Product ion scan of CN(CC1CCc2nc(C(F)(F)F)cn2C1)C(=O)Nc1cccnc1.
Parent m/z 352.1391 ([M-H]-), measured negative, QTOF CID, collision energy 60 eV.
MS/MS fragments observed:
148.026|1000
93.047|107
88.000|64
189.063|45
161.034|44
201.065|38
129.027|30
CCS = 184.9
